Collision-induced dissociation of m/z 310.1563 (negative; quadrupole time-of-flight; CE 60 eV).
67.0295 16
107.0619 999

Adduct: [M-H-H2O]-
Candidate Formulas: C18H23N3O3 (+0.6 ppm), C11H20FN9O2 (+5.3 ppm), C13H29FNO5P (-7.9 ppm), C14H29ClFNO4 (-8.4 ppm), C14H19N9O (+8.8 ppm); 35 CHNOPSFCl formulas within 10 ppm
Formula: C18H23N3O3
Fragments: 107.0619 C6H7N2-
Smiles: CCn1ccnc1C1OCCC1NC(=O)C(OC)c1ccccc1
Name: N-[(2S,3S)-2-(1-ethyl-1H-imidazol-2-yl)oxolan-3-yl]-2-methoxy-2-phenylacetamide
